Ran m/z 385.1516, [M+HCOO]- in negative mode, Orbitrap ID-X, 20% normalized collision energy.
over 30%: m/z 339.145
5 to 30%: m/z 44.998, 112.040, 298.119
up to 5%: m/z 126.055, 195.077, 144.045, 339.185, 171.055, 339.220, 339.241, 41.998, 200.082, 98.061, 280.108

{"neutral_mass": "340.1535", "formula": "C18H20N4O3", "precursor_ion": "C19H21N4O5-", "fragments": "339.145 C18H19N4O3-, 126.055 C6H8NO2-", "groups": "amide, alcohol, benzene ring, pyrazole", "smiles": "Cc1noc(C)c1CC(=O)NCC(O)c1ccc(-n2cccn2)cc1"}
